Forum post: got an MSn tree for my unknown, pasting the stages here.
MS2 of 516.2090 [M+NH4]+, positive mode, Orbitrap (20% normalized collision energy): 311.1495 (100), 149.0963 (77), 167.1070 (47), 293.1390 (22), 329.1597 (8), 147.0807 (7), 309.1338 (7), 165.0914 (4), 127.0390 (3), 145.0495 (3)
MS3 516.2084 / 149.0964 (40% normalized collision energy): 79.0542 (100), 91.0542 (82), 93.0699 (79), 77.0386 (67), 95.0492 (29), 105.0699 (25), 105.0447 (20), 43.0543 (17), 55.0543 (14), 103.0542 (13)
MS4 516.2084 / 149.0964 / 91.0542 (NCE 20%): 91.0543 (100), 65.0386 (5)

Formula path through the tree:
C23H34NO12+, minus C13H21NO11 gives C10H13O+, minus C3H6O gives C7H7+
1. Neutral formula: C23H30O12
2. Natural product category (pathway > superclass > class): Shikimates and Phenylpropanoids > Phenolic acids (C6-C1) > Gallotannins
3. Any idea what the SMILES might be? CC(C)(O)C1CC=C(C(=O)OCC2OC(Oc3cc(C(=O)O)cc(O)c3O)C(O)C(O)C2O)CC1
4. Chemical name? cypellocarpin A
5. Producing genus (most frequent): Eucalyptus
